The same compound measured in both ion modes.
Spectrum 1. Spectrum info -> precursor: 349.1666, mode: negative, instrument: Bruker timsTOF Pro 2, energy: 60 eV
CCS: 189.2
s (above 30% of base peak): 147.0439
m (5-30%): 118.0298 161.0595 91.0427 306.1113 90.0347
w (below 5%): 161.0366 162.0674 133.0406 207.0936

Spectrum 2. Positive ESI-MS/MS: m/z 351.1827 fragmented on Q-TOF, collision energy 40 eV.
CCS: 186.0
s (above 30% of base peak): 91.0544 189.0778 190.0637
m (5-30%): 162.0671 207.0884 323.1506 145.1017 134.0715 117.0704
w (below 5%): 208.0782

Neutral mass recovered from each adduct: 350.1739 from 349.1666 as [M-H]-, 350.1754 from 351.1827 as [M+H]+.
- Which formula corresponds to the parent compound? C20H22N4O2
- MS2 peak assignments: from the [M-H]- precursor, 306.1113 C17H14N4O2-, 162.0674 C8H8N3O-, 161.0366 C8H5N2O2-, 91.0427 C6H5N-, 90.0347 C6H4N-
- Structure, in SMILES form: Cc1cc(C(=O)NCC2(c3ccccc3)CCC2)c2c(=O)[nH]n(C)c2n1
